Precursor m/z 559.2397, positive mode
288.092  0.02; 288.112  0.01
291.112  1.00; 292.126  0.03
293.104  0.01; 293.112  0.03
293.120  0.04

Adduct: [2M+Na]+
Formula: C13H20N2O2S
Instrument: Bruker timsTOF Pro 2
Collision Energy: 20 eV
Ccs: 237.6
